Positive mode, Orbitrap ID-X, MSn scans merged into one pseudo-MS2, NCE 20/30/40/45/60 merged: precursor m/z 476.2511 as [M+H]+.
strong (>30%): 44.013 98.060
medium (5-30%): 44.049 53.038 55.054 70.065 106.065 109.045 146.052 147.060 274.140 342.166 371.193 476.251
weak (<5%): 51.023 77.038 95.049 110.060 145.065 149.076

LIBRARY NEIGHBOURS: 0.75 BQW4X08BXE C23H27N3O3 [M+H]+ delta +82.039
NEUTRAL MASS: 475.2435
CANDIDATE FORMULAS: C29H31F2N3O (+0.6 ppm), C22H41Cl2F2NO3 (+1.4 ppm), C18H34ClF4N7O (-2.4 ppm), C29H34FN3S (-4.0 ppm); 76 CHNOPSFCl formulas within 5 ppm
FORMULA: C29H31F2N3O
PRECURSOR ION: C29H32F2N3O+
FRAGMENTS: 371.193 C22H25F2N2O+; 98.060 C5H8NO+; 44.013 CH2NO+
GROUPS: lactam; tertiary amine; aniline nitrogen; benzene ring; piperidine; aryl fluoride
SMILES: O=C1NCN(c2ccccc2)C12CCN(CCCC(c1ccc(F)cc1)c1ccc(F)cc1)CC2
NAME: Fluspirilene
